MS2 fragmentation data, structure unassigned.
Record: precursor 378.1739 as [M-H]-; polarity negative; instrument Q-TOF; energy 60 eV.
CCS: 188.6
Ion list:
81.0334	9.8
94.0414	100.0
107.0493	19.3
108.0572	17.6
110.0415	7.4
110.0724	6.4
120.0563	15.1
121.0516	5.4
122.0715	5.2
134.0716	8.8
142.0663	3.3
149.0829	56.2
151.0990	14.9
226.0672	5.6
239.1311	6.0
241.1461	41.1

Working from [M-H]-: M = 378.1739 + 1.0073 = 379.1812 Da.
Searched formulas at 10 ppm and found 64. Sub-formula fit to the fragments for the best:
C21H22FN5O +0.9 ppm, 100%
C18H23F2N5O2 -2.1 ppm, 100%
C16H25N7O2S +5.6 ppm, 100%
Fragment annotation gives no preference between C21H22FN5O and C18H23F2N5O2; C21H22FN5O is the formula (+0.9 ppm, RDBE 13).
Fragment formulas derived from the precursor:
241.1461 C14H17N4-, loss of C7H4FNO
149.0829 C7H9N4-, loss of C14H12FNO
120.0563 C6H6N3-, loss of C15H15FN2O
108.0572 C5H6N3-, loss of C16H15FN2O
94.0414 C4H4N3-, loss of C17H17FN2O
Fragment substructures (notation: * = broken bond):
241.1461 *C(c1ccccc1)N1CCC(c2nnc[nH]2)CC1
149.0829 *N1CCC(c2nnc[nH]2)CC1
Note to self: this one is c1(F)ccc(NC(=O)C(c2ccccc2)N2CCC(c3nnc[nH]3)CC2)cc1, C21H22FN5O.
